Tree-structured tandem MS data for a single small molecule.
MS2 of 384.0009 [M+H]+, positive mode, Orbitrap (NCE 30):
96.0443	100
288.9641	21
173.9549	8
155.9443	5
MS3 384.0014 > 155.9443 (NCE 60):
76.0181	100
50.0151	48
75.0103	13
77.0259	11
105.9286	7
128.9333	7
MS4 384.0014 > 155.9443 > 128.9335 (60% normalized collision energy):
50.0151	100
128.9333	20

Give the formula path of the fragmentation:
C14H15BrN3O3S+ -(C9H12N2O3S)-> C5H3BrN+ -(CHN)-> C4H2Br+
Formula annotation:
C14H14BrN3O3S
Compound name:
3-bromo-5-{[3-(pyridin-4-yloxy)pyrrolidin-1-yl]sulfonyl}pyridine
Suggested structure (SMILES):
O=S(=O)(c1cncc(Br)c1)N1CCC(Oc2ccncc2)C1
